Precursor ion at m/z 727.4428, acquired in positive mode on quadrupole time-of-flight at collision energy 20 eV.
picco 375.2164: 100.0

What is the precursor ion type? [2M+Na]+
What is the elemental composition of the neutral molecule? C21H28N4O
Which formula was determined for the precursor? C42H56N8NaO2+
What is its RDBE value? 10
